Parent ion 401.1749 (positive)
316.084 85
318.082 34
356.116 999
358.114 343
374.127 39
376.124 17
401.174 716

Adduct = [M+H]+
Formula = C21H25ClN4O2
Fragments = 356.116 C19H19ClN3O2+; 316.084 C16H15ClN3O2+
Rdbe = 11
Smiles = C1CCCCN1C(=O)c1ccc(CNc2ncc(C(=O)N(C)C)cc2Cl)cc1
Instrument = Bruker timsTOF Pro 2
Collision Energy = 20 eV
Ccs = 193.1
